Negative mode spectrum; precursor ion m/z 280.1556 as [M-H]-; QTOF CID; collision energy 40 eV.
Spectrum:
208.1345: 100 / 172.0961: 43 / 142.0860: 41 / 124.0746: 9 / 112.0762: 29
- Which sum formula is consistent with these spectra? C15H23NO4
- Key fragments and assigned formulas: 172.0961 C8H14NO3-; 142.0860 C7H12NO2-; 124.0746 C7H10NO-; 112.0762 C6H10NO-
- Propose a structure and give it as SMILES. O=C(O)CCN(C(=O)CC1C=CCC1)C1CCOCC1
- What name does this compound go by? 3-[2-(cyclopent-2-en-1-yl)-N-(oxan-4-yl)acetamido]propanoic acid
